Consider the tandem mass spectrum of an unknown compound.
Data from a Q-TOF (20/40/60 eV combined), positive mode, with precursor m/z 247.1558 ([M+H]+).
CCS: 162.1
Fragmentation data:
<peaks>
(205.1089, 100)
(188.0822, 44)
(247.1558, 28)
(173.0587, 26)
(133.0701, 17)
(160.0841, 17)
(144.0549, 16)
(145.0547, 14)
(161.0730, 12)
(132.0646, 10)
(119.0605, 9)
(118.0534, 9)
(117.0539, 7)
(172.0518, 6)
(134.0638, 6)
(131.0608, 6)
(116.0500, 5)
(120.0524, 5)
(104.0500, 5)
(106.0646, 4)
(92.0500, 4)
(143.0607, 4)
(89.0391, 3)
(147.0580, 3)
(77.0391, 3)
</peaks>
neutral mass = 246.1481
precursor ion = C13H19N4O+
fragments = 205.1089 C10H13N4O+, 188.0822 C10H10N3O+, 173.0587 C9H7N3O+
neutral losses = C3H6 (propene) to 205.1089
formula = C13H18N4O
rdbe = 7
groups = primary amine; pyridine; pyrazole
smiles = CC(C)Oc1cncc(-c2cnn(C)c2CN)c1
